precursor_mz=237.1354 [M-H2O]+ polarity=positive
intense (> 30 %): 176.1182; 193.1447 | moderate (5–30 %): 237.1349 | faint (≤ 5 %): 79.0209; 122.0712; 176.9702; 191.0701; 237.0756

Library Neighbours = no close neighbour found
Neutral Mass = 255.1471
Candidate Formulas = C8H22ClN5O2 (+1.2 ppm), C11H23F2NOS (-1.3 ppm), C7H22N5O3P (+1.9 ppm), C13H21NO4 (-2.1 ppm); 5 CHNOPSFCl formulas within 5 ppm
Formula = C13H21NO4
Fragments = 193.1447 C12H19NO+
Smiles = O(C(=O)NC1CC2(C1)CC(C(=O)O)C2)C(C)(C)C
Instrument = Orbitrap ID-X
Collision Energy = 20% (normalized)
